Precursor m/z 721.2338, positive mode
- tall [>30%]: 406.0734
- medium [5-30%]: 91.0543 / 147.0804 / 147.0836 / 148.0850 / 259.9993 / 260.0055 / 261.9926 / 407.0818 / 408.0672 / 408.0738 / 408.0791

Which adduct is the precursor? [2M+Na]+
Top-ranked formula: C15H19N5O3S
Precursor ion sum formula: C30H38N10NaO6S2+
Key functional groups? amide, sulfonamide, pyridine, pyrrolidine, pyrazole
SMILES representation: CS(=O)(=O)N1CCCC1C(=O)NCc1ccnc(-n2cccn2)c1
Instrument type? Bruker timsTOF Pro 2
Collision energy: 40 eV
CCS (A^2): 258.7
